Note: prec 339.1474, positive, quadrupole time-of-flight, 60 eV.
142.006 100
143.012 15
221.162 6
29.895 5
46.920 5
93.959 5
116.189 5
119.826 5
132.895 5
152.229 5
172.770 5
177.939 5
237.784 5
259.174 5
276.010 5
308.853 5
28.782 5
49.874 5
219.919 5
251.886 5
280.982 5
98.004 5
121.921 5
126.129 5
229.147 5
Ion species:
[M+H]+
Neutral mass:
338.1397
Give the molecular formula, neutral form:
C17H23ClN2O3
Which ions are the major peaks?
142.006 C6H5ClNO+, 126.129 C8H16N+
Please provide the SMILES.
Cn1cc(Cl)cc1C(=O)N1C2CCC1C(C(=O)OC(C)(C)C)C2
